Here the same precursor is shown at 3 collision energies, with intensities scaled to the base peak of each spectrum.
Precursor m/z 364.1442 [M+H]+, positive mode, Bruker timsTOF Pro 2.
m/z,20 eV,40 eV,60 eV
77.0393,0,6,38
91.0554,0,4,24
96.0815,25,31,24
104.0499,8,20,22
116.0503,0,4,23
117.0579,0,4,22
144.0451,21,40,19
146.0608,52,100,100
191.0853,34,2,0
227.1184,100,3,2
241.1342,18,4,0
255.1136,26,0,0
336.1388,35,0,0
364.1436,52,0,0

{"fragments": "104.0499 C7H6N+, 96.0815 C6H10N+, 77.0393 C6H5+", "formula": "C16H21N5O3S", "smiles": "CS(=O)(=O)NCC1CCCN(C(=O)c2cn(-c3ccccc3)nn2)C1", "name": "N-{[1-(1-phenyl-1H-1,2,3-triazole-4-carbonyl)piperidin-3-yl]methyl}methanesulfonamide"}
